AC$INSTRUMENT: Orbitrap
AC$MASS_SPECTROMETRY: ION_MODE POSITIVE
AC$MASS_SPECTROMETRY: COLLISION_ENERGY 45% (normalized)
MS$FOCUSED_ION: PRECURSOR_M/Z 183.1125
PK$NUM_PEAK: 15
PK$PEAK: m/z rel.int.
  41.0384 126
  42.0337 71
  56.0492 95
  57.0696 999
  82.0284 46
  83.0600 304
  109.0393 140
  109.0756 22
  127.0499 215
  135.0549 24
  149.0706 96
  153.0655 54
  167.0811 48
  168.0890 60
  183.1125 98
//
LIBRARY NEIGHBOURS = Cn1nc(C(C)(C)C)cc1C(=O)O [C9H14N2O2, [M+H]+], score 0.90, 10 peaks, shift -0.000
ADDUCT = [M+H]+
FORMULA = C9H14N2O2
FRAGMENTS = 127.0499 C5H7N2O2+, 109.0393 C5H5N2O+, 83.0600 C4H7N2+, 57.0696 C4H9+, 41.0384 C3H5+
NEUTRAL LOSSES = C4H8 (butene) to 127.0499
RDBE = 4
SMILES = Cn1cc(C(=O)O)c(C(C)(C)C)n1
NAME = 3-tert-butyl-1-methyl-1H-pyrazole-4-carboxylic acid
